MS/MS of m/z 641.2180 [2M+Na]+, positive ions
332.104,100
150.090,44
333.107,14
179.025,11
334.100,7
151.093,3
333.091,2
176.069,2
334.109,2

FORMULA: C14H19N3O3S
PRECURSOR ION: C28H38N6NaO6S2+
SMILES: O=C(Nc1nc2c(s1)COCC2)NC1CC(CO)C2CC12
NAME: 3-[(1S,2S,4R,5R)-4-(hydroxymethyl)bicyclo[3.1.0]hexan-2-yl]-1-{4H,6H,7H-pyrano[4,3-d][1,3]thiazol-2-yl}urea
INSTRUMENT: Bruker timsTOF Pro 2
COLLISION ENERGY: 20/40/60 eV combined
CCS: 260.8
